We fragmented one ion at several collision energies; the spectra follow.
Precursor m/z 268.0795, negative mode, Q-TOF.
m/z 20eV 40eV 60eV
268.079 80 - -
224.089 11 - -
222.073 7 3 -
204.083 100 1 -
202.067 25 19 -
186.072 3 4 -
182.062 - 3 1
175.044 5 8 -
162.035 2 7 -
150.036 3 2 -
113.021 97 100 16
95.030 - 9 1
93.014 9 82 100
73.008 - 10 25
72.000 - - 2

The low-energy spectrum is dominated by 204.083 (C12H11FNO-), the high-energy spectrum by 93.014 (C6H2F-).
1. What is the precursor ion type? [M-H]-
2. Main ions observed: 224.089 C12H12F2NO-, 204.083 C12H11FNO-, 202.067 C12H9FNO-, 113.021 C6H3F2-, 93.014 C6H2F-, 73.008 C6H-
3. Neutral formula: C13H13F2NO3
4. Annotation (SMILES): O=C(O)C1CCCCN1C(=O)c1cc(F)ccc1F
5. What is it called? (2R)-1-(2,5-difluorobenzoyl)piperidine-2-carboxylic acid
